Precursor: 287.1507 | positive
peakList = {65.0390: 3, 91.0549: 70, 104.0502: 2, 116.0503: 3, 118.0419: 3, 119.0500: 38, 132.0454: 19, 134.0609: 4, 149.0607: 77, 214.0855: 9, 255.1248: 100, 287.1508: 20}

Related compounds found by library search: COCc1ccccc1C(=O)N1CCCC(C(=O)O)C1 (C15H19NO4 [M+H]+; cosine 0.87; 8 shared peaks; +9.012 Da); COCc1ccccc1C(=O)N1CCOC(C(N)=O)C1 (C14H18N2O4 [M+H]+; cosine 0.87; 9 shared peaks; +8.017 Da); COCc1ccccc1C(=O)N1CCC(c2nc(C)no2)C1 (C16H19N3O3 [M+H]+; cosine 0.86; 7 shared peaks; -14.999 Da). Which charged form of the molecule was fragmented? [M+H]+. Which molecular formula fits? C15H18N4O2. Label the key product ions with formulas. 255.1248 C14H15N4O+; 149.0607 C9H9O2+; 132.0454 C8H6NO+; 119.0500 C8H7O+; 91.0549 C7H7+. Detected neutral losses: CH4O (methanol) to 255.1248. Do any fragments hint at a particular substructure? 91.0549 = benzyl/tropylium. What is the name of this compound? 2-(methoxymethyl)-N-{5H,6H,7H,8H-[1,2,4]triazolo[4,3-a]pyridin-3-yl}benzamide. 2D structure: COCc1ccccc1C(=O)Nc1nnc2n1CCCC2. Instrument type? Bruker timsTOF Pro 2. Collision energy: 20/40/60 eV combined. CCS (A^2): 163.4.
